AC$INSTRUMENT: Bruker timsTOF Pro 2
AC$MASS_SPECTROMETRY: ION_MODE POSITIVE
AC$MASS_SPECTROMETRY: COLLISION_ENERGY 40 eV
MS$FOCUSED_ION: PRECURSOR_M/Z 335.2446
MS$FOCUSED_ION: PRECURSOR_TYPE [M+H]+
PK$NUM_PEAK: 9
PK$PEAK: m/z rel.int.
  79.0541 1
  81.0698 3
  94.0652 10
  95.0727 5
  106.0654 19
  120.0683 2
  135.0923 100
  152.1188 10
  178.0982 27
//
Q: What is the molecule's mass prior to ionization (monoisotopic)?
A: 334.2369
Q: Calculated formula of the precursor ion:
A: C18H31N4O2+
Q: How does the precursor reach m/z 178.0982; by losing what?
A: C9H19NO
Q: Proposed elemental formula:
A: C18H30N4O2
Q: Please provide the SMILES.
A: CC(C)OC1CC(NC(=O)NCc2cccc(N(C)C)n2)C1(C)C
Q: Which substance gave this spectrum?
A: 3-[2,2-dimethyl-3-(propan-2-yloxy)cyclobutyl]-1-{[6-(dimethylamino)pyridin-2-yl]methyl}urea
